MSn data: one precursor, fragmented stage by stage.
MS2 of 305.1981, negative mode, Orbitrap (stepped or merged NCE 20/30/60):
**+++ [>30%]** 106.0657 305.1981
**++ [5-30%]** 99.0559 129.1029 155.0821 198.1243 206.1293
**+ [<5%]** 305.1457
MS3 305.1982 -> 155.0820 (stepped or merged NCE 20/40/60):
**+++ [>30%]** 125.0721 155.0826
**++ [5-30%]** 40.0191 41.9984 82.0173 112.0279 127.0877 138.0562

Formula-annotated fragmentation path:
C16H25N4O2- -(C9H14N2)-> C7H11N2O2-
Determine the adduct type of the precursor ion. [M-H]-
What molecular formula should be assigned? C16H26N4O2
SMILES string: CC(C)C(N)C(=O)NCC(=O)NCCN(C)c1ccccc1
